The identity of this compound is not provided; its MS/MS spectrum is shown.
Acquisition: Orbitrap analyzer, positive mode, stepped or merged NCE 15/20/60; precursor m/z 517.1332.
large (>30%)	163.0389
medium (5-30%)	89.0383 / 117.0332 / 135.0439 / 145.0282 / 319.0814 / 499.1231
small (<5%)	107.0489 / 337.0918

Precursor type [M+H]+; M(neutral) = 517.1332 - 1.0073 = 516.1259 Da.
Entry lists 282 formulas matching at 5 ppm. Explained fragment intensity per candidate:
C20H25ClN4O10 0.0 ppm, 100%
C15H21F4N8O6P +0.3 ppm, 100%
C19H25N4O11P +0.3 ppm, 100%
C25H24O12 -1.7 ppm, 100%
Tied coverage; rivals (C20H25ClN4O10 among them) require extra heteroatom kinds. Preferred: C25H24O12, -1.7 ppm, RDBE 14.
Main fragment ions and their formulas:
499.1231 C25H23O11+, loss of water (H2O)
319.0814 C16H15O7+, loss of C9H10O5
163.0389 C9H7O3+, loss of C16H18O9; caffeoyl acylium
145.0282 C9H5O2+, loss of C16H20O10
135.0439 C8H7O2+, loss of C17H18O10
117.0332 C8H5O+, loss of C17H20O11
89.0383 C7H5+, loss of C18H20O12
Classify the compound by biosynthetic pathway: Shikimates and Phenylpropanoids; Phenylpropanoids (C6-C3)
This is Dicaffeoylquinic acid (C25H24O12): O=C(C=Cc1ccc(O)c(O)c1)OC1CC(O)(C(=O)O)CC(OC(=O)C=Cc2ccc(O)c(O)c2)C1O
